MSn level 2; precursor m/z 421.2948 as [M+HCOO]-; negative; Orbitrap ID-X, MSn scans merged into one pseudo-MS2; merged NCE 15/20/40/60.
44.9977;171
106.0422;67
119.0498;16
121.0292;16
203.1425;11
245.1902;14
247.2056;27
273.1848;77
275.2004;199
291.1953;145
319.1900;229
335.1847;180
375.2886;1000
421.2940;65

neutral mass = 376.2977
candidate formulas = C24H40O3 (-3.1 ppm), C22H39F3O (+3.4 ppm), C20H36N6O (+4.1 ppm); 8 CHNOPSFCl formulas within 5 ppm
formula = C24H40O3
fragments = 375.2886 C24H39O3-, 275.2004 C18H27O2-, 273.1848 C18H25O2-, 106.0422 C7H6O-, 44.9977 CHO2-
class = Lipids and lipid-like molecules > Steroids and steroid derivatives > Bile acids, alcohols and derivatives
groups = carboxylic acid, alcohol, steroid-type tetracycle
name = Lithocholic acid
smiles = CC(CCC(=O)O)C1CCC2C3CCC4CC(O)CCC4(C)C3CCC12C
main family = Hominidae
